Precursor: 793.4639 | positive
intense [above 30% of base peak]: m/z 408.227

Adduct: [2M+Na]+
Neutral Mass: 385.2365
Formula: C22H31N3O3
Rdbe: 9
Instrument: Bruker timsTOF Pro 2
Collision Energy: 40 eV
Ccs: 288.6
